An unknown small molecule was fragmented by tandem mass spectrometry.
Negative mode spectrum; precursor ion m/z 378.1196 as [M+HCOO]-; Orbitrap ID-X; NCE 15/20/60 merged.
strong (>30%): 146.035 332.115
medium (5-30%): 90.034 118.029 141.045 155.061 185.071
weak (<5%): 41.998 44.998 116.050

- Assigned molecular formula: C18H15N5O2
- Suggested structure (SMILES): c12ccccc1nnn(CCNC(=O)c1c[nH]c3ccccc13)c2=O
